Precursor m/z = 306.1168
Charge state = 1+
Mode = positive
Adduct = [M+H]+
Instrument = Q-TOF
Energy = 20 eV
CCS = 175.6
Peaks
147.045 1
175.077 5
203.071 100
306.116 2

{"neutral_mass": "305.1086", "candidate_formulas": "C16H19NO3S (+3.1 ppm), C8H15F4N5O3 (-5.2 ppm), C9H13F6N5 (+6.6 ppm); 38 CHNOPSFCl formulas within 10 ppm", "formula": "C16H19NO3S", "groups": "amide; thioether; benzene ring", "smiles": "O(CC)c1ccc2c(c1)C=C(C(=O)N1CCSCC1)CO2"}
